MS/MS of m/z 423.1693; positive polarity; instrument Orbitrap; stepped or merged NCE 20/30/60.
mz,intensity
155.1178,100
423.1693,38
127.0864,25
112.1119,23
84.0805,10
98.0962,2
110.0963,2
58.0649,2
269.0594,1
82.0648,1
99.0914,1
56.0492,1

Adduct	[M+H]+
Fragments	155.1178 C8H15N2O+; 127.0864 C6H11N2O+; 112.1119 C7H14N+
Formula	C19H26N4O5S
Groups	amide, methoxy, tertiary amine, benzene ring, pyrrolidine
Smiles	CCN1CCCC1CNC(=O)c1nc(CCS(=O)(=O)c2ccc(OC)cc2)no1
Name	N-[(1-ETHYLPYRROLIDIN-2-YL)METHYL]-3-[2-(4-METHOXYBENZENESULFONYL)ETHYL]-1,2,4-OXADIAZOLE-5-CARBOXAMIDE
